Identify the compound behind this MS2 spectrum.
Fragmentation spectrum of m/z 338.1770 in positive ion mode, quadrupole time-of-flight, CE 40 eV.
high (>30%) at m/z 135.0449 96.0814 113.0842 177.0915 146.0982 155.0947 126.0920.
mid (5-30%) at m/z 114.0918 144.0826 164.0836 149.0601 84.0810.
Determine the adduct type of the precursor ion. [M+H]+
Give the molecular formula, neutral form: C18H24FNO4
Any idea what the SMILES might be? CC1(C)Cc2cccc(OCC(=O)N3CCCC(F)(CO)C3)c2O1
